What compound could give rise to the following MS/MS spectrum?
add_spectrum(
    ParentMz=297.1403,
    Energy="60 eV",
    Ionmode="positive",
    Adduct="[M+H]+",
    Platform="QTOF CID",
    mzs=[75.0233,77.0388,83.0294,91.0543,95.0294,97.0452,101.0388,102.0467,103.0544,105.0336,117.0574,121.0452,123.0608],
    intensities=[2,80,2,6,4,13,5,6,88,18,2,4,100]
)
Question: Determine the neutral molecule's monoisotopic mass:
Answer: 296.1325
Question: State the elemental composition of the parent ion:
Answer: C18H18FN2O+
Question: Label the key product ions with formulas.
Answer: 123.0608 C8H8F+; 121.0452 C8H6F+; 103.0544 C8H7+; 102.0467 C8H6+; 101.0388 C8H5+; 97.0452 C6H6F+; 91.0543 C7H7+; 77.0388 C6H5+
Question: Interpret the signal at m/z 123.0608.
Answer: C8H8F+
Question: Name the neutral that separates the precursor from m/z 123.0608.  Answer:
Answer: C10H10N2O
Question: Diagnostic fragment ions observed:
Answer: 91.0543 = benzyl/tropylium; 77.0388 = phenyl
Question: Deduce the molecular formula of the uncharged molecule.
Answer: C18H17FN2O
Question: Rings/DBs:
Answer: 11
Question: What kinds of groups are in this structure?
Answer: secondary amine; benzene ring; aryl fluoride
Question: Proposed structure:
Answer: Cc1cc(CNCc2ncc(-c3ccccc3)o2)ccc1F
